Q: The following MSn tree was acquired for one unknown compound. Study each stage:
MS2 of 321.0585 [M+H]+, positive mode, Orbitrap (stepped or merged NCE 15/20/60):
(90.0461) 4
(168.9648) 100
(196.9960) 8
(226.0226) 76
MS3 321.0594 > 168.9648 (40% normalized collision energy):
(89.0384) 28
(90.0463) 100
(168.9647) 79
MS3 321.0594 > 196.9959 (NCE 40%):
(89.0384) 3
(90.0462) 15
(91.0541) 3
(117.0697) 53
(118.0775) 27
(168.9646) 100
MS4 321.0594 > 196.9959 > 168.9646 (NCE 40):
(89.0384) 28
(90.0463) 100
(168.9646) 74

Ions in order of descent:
C15H18BrN2O+ -(C8H12N2O)-> C7H6Br+
C15H18BrN2O+ -(C6H8N2O)-> C9H10Br+ -(C2H4)-> C7H6Br+
{"formula": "C15H17BrN2O", "smiles": "CC(CNCc1ccc(Br)cc1)Oc1ccccn1"}
